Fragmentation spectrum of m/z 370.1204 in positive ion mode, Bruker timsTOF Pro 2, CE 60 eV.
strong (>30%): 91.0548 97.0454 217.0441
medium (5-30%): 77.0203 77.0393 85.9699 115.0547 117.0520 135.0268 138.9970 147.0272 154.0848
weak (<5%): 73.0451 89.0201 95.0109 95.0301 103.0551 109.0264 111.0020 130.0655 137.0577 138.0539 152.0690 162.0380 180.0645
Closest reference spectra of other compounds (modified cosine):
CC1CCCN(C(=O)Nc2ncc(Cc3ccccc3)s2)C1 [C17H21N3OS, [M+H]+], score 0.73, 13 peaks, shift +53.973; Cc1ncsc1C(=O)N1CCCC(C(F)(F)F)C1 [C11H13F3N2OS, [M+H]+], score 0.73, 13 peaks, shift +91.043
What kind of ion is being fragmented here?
[M+H]+
Neutral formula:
C17H18F3N3OS
Annotation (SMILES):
O=C(Nc1ncc(Cc2ccccc2)s1)N1CCCC(C(F)(F)F)C1
